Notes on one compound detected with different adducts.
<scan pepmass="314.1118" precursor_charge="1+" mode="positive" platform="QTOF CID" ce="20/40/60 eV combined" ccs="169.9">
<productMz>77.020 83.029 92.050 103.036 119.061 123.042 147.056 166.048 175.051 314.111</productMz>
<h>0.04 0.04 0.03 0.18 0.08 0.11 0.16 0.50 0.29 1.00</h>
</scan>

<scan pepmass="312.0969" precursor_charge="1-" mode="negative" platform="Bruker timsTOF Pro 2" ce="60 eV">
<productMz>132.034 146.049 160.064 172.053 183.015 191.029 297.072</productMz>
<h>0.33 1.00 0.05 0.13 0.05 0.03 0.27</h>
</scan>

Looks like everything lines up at 313.1045 from 314.1118 as [M+H]+; 313.1042 from 312.0969 as [M-H]- neutral.
Neutral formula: C14H14F3N3O2
Major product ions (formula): from the [M+H]+ precursor, 175.051 C9H7N2O2+, 166.048 C6H7F3NO+, 147.056 C8H7N2O+, 123.042 C5H6F3+, 103.036 C5H5F2+
Which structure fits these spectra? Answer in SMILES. C1CC(C(F)(F)F)CN1C(=O)c1ccc2[nH]c(=O)n(C)c2c1
